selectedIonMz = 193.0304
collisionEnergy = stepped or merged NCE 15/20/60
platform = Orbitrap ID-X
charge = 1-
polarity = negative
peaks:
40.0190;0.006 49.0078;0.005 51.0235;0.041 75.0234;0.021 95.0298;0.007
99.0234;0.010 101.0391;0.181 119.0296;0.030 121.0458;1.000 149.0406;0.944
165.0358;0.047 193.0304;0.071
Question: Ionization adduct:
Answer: [M-H]-
Question: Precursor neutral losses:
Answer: CO (carbon monoxide) to 165.0358, CO2 (carbon dioxide) to 149.0406
Question: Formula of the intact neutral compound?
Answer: C10H7FO3
Question: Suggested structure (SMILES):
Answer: Cc1c(C(=O)O)oc2c(F)cccc12
